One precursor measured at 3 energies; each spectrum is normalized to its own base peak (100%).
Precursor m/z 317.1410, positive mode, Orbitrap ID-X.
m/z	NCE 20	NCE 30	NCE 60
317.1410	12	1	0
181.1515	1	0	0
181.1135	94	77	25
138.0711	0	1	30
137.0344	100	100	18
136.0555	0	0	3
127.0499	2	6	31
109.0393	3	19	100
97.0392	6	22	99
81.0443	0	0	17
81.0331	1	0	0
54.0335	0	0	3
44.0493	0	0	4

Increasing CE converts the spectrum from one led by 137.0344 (C6H5N2O2+) to one led by 109.0393 (C5H5N2O+).
{"adduct": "[M+H]+", "fragments": "181.1135 C10H14FN2+; 138.0711 C8H9FN+; 137.0344 C6H5N2O2+; 109.0393 C5H5N2O+; 97.0392 C4H5N2O+; 81.0443 C4H5N2+", "formula": "C16H17FN4O2", "smiles": "O=C(Cn1ncccc1=O)N1CCN(c2ccc(F)cc2)CC1"}
